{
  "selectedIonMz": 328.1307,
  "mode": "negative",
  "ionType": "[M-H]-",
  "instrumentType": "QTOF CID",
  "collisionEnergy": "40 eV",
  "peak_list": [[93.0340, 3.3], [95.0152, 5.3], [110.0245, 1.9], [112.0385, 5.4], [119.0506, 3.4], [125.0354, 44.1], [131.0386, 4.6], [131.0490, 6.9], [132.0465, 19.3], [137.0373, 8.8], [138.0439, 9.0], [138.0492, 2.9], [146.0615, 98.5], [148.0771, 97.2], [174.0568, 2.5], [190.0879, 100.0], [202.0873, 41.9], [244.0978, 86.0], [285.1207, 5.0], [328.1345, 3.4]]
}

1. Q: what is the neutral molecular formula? C17H19N3O4
2. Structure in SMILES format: Cc1[nH]c(=O)[nH]c(=O)c1CCC(=O)N1CCc2ccc(O)cc2C1
